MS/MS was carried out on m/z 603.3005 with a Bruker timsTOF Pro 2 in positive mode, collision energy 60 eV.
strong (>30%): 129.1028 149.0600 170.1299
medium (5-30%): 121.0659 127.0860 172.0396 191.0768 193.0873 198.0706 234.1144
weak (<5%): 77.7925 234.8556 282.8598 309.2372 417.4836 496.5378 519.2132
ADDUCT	[2M+H]+
NEUTRAL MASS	301.1460
FORMULA	C13H23N3O3S
FRAGMENTS	198.0706 C8H12N3OS+; 170.1299 C8H16N3O+; 129.1028 C6H13N2O+; 127.0860 C6H11N2O+; 121.0659 C8H9O+
GROUPS	sulfonamide, urea, piperidine
SMILES	CC1(CS(=O)(=O)N2CCCC(N3CCNC3=O)C2)CC1
